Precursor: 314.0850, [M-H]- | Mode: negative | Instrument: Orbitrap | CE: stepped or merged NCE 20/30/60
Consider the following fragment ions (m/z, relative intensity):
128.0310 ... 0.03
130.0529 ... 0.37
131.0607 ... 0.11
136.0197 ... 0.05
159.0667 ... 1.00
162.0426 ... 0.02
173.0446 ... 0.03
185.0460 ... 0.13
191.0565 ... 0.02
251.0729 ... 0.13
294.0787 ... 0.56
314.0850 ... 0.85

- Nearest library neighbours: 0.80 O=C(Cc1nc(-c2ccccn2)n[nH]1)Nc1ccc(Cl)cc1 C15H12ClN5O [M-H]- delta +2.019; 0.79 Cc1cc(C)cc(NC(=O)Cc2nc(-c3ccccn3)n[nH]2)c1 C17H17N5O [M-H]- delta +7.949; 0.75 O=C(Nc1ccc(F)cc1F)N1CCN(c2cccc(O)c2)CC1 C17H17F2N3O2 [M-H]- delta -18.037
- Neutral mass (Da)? 315.0932
- What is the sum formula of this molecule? C15H11F2N5O
- Assign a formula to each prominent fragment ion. 294.0787 C15H9FN5O-; 185.0460 C9H5N4O-; 159.0667 C8H7N4-
- Name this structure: N-(2,5-DIFLUOROPHENYL)-2-[3-(PYRIDIN-2-YL)-1H-1,2,4-TRIAZOL-5-YL]ACETAMIDE
- In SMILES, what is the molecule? O=C(Cc1nc(-c2ccccn2)n[nH]1)Nc1cc(F)ccc1F
